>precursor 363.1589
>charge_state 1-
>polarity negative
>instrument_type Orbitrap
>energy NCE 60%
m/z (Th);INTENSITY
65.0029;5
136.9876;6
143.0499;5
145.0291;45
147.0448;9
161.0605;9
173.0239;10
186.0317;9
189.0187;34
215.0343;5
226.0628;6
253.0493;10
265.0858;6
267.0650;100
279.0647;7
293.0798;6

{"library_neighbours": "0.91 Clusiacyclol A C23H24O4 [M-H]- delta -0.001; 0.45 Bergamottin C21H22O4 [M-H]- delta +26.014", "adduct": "[M-H]-", "formula": "C23H24O4", "class": "Benzene and substituted derivatives / Benzophenones", "np_class": "Polyketides / Phloroglucinols", "groups": "ketone, phenol, benzene ring", "smiles": "c1c(O)c(C(=O)c2ccccc2)c2c3c1OC1(C)CCC(C3C1)C(C)(C)O2", "name": "Clusiacitran A"}
